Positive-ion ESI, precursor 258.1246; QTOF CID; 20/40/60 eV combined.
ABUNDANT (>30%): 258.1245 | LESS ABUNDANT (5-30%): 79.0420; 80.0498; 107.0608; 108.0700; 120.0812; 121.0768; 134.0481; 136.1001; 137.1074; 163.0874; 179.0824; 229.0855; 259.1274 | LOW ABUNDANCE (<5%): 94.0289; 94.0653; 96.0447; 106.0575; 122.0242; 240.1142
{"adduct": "[M+H]+", "formula": "C14H15N3O2", "fragments": "229.0855 C12H11N3O2+; 179.0824 C9H11N2O2+; 137.1074 C8H13N2+; 136.1001 C8H12N2+; 121.0768 C7H9N2+; 108.0700 C6H8N2+; 107.0608 C6H7N2+; 80.0498 C5H6N+", "smiles": "CCC(NC(=O)c1ncccc1O)c1ccncc1"}
